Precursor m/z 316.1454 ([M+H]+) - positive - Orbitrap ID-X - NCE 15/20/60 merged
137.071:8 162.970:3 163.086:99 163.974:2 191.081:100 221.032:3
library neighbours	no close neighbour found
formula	C17H18FN3O2
precursor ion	C17H19FN3O2+
fragments	191.081 C10H11N2O2+, 163.086 C9H11N2O+, 137.071 C7H9N2O+
smiles	Cc1ccc(F)cc1NC(=O)C(C)n1nc2c(cc1=O)CCC2
